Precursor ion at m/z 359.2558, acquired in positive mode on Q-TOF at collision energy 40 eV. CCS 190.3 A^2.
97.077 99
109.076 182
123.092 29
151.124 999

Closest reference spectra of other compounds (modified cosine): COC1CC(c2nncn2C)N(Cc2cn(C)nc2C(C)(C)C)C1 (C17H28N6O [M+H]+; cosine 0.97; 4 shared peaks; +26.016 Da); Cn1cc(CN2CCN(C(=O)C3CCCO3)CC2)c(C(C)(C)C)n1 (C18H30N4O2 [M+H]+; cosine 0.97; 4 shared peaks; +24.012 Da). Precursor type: [M+H]+. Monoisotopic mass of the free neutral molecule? 358.2481. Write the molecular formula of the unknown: C19H30N6O. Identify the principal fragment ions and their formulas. 151.124 C9H15N2+; 109.076 C6H9N2+; 97.077 C5H9N2+. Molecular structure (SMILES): CN1C(=O)CC(CNCc2cn(C)nc2C(C)(C)C)C1c1nccn1C.
